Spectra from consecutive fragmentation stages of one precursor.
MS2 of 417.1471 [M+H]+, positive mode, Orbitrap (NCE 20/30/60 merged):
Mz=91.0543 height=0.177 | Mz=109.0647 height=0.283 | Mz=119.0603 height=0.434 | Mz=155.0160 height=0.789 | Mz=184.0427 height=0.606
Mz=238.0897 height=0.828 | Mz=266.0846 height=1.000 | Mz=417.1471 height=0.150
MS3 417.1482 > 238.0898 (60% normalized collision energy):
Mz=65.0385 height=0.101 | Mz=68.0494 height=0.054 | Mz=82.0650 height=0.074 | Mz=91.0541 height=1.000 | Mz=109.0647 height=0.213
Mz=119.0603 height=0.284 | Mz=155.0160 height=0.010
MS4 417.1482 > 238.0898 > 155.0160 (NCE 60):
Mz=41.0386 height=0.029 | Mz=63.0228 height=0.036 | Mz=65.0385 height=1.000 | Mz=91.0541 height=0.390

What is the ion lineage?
C21H25N2O5S+ -(C9H9NO3)-> C12H16NO2S+ -(C5H9N)-> C7H7O2S+
FORMULA	C21H24N2O5S
SMILES	Cc1ccc(S(=O)(=O)N2CCC(C(=O)Nc3ccc4c(c3)OCCO4)CC2)cc1
